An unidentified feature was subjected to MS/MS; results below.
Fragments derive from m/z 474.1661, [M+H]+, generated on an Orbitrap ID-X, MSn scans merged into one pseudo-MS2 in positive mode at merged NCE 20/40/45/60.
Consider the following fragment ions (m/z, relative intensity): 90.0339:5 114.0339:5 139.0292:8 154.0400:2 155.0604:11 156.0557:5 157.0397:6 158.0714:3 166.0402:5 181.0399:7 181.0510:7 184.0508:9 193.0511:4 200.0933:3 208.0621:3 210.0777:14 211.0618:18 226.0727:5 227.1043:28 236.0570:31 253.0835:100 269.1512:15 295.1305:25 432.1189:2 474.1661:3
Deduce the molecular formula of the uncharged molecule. C22H19F4N7O
Best-matching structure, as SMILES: N(C(=O)Nc1cc(C(F)(F)F)ccc1F)c1ccc(-c2nn(C(C)C)c3ncnc(N)c23)cc1
Proposed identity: AD80
